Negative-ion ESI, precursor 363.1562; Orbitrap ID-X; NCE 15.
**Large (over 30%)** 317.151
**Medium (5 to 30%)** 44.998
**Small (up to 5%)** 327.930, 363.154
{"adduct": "[M+HCOO]-", "formula": "C17H22N2O4", "fragments": "317.151 C17H21N2O4-", "smiles": "CC(O)(CCc1ccccc1)CNC(=O)CN1C(=O)CCC1=O"}
